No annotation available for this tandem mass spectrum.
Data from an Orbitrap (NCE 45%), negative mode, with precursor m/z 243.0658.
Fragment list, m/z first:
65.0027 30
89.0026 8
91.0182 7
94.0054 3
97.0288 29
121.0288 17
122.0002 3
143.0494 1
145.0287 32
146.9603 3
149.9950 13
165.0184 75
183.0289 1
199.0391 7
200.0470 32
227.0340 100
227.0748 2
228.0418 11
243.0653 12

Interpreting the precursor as [M-H]- gives M = 243.0658 + 1.0073, i.e. 244.0731 Da.
How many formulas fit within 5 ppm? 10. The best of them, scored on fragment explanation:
C12H14F2OS -1.1 ppm, 77%
C14H12O4 -2.0 ppm, 99%
C7H12N6O2S -4.8 ppm, 55%
m/z 97.0288: C5H5O2- (C14H12O4); unassigned (C12H14F2OS).
Fragments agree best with C14H12O4, which has 9 rings plus double bonds and a -2.0 ppm error.
Observed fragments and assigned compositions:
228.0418 C13H8O4-, loss of a methyl radical (CH3)
227.0340 C13H7O4-, loss of CH4
200.0470 C12H8O3-, loss of C2H3O
165.0184 C8H5O4-, loss of benzene (C6H6)
149.9950 C7H2O4-, loss of C7H9
121.0288 C7H5O2-, loss of C7H6O2
97.0288 C5H5O2-, loss of C9H6O2
Fragment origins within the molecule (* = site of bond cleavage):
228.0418 *Oc1cc(O)c(C(=O)c2ccccc2)c(O)c1
227.0340 *Oc1cc(O)c(C(=O)c2ccccc2)c(O)c1
165.0184 *C(=O)c1c(O)cc(OC)cc1O
149.9950 *Oc1cc(O)c(C(*)=O)c(O)c1
So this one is Cotoin, C14H12O4, with SMILES COc1cc(O)c(C(=O)c2ccccc2)c(O)c1.
Taxa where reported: Garcinia virgata
